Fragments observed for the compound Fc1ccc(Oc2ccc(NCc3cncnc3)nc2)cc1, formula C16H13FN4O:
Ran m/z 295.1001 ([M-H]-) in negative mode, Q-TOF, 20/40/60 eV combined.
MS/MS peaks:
295.1011;100
199.0630;54
215.0624;13
79.0285;12
94.0319;9
201.0737;6
67.0298;2
